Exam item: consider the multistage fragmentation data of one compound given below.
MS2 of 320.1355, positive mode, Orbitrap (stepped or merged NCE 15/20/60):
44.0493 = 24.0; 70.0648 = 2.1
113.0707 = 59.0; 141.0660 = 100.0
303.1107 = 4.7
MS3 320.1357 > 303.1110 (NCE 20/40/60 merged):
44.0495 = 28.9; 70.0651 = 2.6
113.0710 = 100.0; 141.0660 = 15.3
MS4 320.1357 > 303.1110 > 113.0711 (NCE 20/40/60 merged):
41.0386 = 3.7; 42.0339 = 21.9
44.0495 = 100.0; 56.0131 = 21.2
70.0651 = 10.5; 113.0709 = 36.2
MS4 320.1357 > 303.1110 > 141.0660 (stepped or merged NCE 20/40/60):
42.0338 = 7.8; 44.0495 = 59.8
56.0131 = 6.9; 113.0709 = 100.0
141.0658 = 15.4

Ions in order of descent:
C14H18N5O4+ -(H3N)-> C14H15N4O4+ -(C9H6N2O3)-> C5H9N2O+
C14H18N5O4+ -(H3N)-> C14H15N4O4+ -(C8H6N2O2)-> C6H9N2O2+
Adduct	[M+H]+
Formula	C14H17N5O4
Smiles	NC(=O)NC(=O)c1cccc(NC(=O)CN2CCCNC2=O)c1
